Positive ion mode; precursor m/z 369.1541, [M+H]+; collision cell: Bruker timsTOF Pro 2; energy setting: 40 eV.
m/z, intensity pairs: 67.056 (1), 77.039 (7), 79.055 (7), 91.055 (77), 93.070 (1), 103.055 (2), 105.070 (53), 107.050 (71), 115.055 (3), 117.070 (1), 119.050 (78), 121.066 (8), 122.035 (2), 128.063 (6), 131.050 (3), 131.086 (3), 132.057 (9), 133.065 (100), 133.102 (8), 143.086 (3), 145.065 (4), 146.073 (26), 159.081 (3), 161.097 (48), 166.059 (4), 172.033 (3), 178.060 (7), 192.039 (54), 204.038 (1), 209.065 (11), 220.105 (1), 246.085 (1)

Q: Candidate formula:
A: C17H19F3N4O2
Q: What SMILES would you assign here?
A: n1(CC(F)(F)F)ccc(NC(=O)NCc2ccccc2OC2CCC2)n1
